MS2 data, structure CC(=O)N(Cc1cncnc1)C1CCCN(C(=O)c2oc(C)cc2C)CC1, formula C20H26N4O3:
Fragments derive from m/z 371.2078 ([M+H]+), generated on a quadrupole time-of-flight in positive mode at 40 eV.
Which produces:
strong: [123.044]
medium: [93.045 / 205.109 / 275.150]
weak: [220.133]
